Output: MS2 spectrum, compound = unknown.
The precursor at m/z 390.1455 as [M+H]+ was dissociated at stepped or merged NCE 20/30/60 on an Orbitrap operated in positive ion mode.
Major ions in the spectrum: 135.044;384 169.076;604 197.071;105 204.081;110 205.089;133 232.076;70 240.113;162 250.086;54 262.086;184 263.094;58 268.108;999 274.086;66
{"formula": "C22H19N3O4", "smiles": "CN1CC(=O)N2C(Cc3c([nH]c4ccccc34)C2c2ccc3c(c2)OCO3)C1=O", "name": "Tadalafil"}
